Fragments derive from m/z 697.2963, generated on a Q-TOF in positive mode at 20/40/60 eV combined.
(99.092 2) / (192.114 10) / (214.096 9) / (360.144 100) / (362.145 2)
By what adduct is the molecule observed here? [2M+Na]+
Formula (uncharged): C18H19N5O2
Major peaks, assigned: 360.144 C18H19N5NaO2+, 214.096 C10H13N3NaO+, 192.114 C10H14N3O+
Write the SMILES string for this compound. O=C(c1ccc[nH]1)N1CCN(Cc2nc(-c3ccccc3)no2)CC1
So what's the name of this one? 1-[(3-phenyl-1,2,4-oxadiazol-5-yl)methyl]-4-(1H-pyrrole-2-carbonyl)piperazine
